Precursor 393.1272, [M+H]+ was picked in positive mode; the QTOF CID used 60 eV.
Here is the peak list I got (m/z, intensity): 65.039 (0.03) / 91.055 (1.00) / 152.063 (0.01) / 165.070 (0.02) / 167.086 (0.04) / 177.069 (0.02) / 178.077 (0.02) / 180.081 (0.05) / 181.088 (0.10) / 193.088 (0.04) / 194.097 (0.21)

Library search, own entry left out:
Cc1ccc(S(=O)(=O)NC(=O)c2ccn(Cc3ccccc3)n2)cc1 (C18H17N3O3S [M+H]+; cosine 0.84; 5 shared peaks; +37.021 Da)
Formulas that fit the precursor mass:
C22H20N2O3S (+1.2 ppm), C9H23Cl2FN10S (+2.6 ppm), C11H21Cl2F3N8 (-4.9 ppm), C15H31ClFO2PS2 (+6.0 ppm); 165 CHNOPSFCl formulas within 10 ppm
MolecularFormula:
C22H20N2O3S
Product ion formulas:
194.097 C14H12N+, 180.081 C13H10N+, 91.055 C7H7+
Canonical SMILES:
O=C(CNS(=O)(=O)Cc1ccccc1)Nc1ccc2c(c1)Cc1ccccc1-2
What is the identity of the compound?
N-(9H-fluoren-2-yl)-2-(phenylmethanesulfonamido)acetamide
